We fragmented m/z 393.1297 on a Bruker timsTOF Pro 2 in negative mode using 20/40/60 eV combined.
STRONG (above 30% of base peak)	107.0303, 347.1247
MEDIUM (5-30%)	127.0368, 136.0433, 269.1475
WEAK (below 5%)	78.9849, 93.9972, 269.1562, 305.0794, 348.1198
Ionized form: [M+HCOO]-. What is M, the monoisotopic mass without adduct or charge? 348.1319. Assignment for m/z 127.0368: C7H5F2-. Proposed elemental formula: C15H22F2N2O3S. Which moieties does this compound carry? amide, sulfonamide, benzene ring, aryl fluoride. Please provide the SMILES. Cc1cc(C(=O)NCCCN(C(C)C)S(C)(=O)=O)c(F)cc1F. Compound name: 2,4-difluoro-5-methyl-N-{3-[N-(propan-2-yl)methanesulfonamido]propyl}benzamide.
